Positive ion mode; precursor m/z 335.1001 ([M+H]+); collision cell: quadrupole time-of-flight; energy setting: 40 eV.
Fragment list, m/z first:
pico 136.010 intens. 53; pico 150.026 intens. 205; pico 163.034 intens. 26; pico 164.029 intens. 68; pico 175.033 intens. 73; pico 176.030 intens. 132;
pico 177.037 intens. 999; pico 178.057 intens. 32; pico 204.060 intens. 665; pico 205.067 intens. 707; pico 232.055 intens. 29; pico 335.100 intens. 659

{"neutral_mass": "334.0922", "precursor_ion": "C15H19N4OS2+", "fragments": "204.060 C10H10N3S+; 175.033 C9H7N2S+; 164.029 C7H6N3S+; 150.026 C7H6N2S+; 136.010 C6H4N2S+", "formula": "C15H18N4OS2", "rdbe": "9", "groups": "amide; thioether; pyrrolidine; thiophene; pyrimidine", "smiles": "O=C(C1CCCN1c1ncnc2ccsc12)N1CCSCC1", "name": "4-(1-{thieno[3,2-d]pyrimidin-4-yl}pyrrolidine-2-carbonyl)thiomorpholine"}
